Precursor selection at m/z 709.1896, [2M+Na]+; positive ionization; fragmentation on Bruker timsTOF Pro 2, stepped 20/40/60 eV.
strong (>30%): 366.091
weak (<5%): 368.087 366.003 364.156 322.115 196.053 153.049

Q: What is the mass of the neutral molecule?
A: 343.1009
Q: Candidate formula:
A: C16H22ClNO3S
Q: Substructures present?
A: amide; sulfone; benzene ring; aryl chloride
Q: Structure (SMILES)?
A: CC(C)N(C(=O)CC1(CS(C)(=O)=O)CC1)c1ccc(Cl)cc1
Q: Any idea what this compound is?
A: N-(4-chlorophenyl)-2-[1-(methanesulfonylmethyl)cyclopropyl]-N-(propan-2-yl)acetamide
